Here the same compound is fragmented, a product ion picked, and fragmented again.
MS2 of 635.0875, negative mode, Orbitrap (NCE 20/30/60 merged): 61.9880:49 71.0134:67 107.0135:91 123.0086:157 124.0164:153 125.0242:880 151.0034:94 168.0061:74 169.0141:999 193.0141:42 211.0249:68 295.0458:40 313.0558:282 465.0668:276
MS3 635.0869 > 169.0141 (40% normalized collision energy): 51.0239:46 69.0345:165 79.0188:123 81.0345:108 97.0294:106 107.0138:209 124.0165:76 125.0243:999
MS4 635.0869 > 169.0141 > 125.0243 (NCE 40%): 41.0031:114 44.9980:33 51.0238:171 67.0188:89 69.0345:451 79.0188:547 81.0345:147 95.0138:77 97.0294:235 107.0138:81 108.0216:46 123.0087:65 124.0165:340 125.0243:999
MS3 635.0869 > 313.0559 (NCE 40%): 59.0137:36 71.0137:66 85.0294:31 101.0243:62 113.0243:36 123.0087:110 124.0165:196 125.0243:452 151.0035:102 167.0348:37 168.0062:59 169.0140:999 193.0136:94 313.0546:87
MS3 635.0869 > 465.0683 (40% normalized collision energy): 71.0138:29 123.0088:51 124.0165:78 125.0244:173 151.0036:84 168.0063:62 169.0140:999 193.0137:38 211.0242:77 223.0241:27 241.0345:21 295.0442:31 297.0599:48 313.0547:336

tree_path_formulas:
C27H23O18- -(C20H18O13)-> C7H5O5- -(CO2)-> C6H5O3-
C27H23O18- -(C14H10O9)-> C13H13O9-
C27H23O18- -(C7H6O5)-> C20H17O13-
- What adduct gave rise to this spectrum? [M-H]-
- Give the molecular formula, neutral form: C27H24O18
- What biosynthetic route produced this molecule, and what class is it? Shikimates and Phenylpropanoids / Phenolic acids (C6-C1) / Gallotannins
- Annotation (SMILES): O=C(OCC1OC(OC(=O)c2cc(O)c(O)c(O)c2)C(OC(=O)c2cc(O)c(O)c(O)c2)C(O)C1O)c1cc(O)c(O)c(O)c1
- Annotated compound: 1,2,6-Trigalloylglucose
- Occurrence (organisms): Punica granatum, Juglans mandshurica, Oenothera laciniata, among others
